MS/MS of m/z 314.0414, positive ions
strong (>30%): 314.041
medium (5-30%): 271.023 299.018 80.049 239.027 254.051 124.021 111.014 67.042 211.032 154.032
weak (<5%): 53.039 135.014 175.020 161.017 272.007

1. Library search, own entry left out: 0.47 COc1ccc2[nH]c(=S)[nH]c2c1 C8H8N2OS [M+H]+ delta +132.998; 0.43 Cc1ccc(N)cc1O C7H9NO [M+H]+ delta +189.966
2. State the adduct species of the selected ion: [M+H]+
3. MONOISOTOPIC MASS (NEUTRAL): 313.0344
4. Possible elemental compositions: C15H11N3OS2 (-0.7 ppm), C9H8ClN7O4 (+4.8 ppm), C15H5F6N (+4.8 ppm); 37 CHNOPSFCl formulas within 5 ppm
5. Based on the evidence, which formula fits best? C15H11N3OS2
6. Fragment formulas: 299.018 C14H9N3OS2+; 135.014 C7H5NS+; 124.021 C6H6NS+
7. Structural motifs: methoxy, benzene ring, thiazole
8. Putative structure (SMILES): COc1ccc2nc(Nc3nc4ccccc4s3)sc2c1
9. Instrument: Orbitrap ID-X, MSn scans merged into one pseudo-MS2
10. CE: NCE 20/40/60 merged
